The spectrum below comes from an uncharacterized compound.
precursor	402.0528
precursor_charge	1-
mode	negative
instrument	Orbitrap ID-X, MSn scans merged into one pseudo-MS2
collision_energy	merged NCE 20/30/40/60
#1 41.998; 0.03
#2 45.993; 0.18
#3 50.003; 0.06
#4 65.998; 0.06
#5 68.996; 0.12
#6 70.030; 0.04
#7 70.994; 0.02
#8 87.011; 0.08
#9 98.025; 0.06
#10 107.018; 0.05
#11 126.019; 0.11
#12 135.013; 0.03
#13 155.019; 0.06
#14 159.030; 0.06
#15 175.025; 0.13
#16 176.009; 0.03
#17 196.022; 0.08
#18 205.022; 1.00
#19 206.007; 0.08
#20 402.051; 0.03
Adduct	[M-H]-
Formula	C13H11F6N3O5
Smiles	C(=O)(Nc1ccc([N+](=O)[O-])c(C(F)(F)F)c1)C(C)(O)CNC(=O)C(F)(F)F
Name	Topilutamide
